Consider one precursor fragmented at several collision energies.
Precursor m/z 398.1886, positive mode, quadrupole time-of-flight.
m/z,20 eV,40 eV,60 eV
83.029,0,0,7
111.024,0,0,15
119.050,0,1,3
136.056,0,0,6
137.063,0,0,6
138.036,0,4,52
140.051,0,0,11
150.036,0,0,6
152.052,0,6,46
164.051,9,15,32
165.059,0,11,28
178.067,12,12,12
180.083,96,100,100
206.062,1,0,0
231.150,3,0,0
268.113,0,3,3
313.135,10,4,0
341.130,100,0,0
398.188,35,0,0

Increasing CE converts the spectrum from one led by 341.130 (C19H18FN2O3+) to one led by 180.083 (C10H11FNO+).
{"adduct": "[M+H]+", "fragments": "341.130 C19H18FN2O3+, 313.135 C18H18FN2O2+, 180.083 C10H11FNO+, 178.067 C10H9FNO+, 165.059 C9H8FNO+, 164.051 C9H7FNO+, 152.052 C8H7FNO+, 140.051 C7H7FNO+", "formula": "C22H24FN3O3", "smiles": "CC1CN(CC(=O)NCc2cccc(C(=O)NC3CC3)c2)c2cccc(F)c2O1", "name": "N-cyclopropyl-3-{[2-(8-fluoro-2-methyl-3,4-dihydro-2H-1,4-benzoxazin-4-yl)acetamido]methyl}benzamide"}
